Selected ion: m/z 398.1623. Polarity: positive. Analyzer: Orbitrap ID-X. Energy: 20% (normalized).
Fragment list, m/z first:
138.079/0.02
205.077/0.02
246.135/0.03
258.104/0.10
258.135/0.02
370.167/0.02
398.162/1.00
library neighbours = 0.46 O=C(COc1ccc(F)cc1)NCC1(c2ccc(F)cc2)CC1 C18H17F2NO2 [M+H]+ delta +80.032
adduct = [M+H]+
formula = C20H20FN5O3
smiles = Cc1[nH]c(-n2nc(C3CC3)cc2NC(=O)COc2ccccc2F)nc(=O)c1C
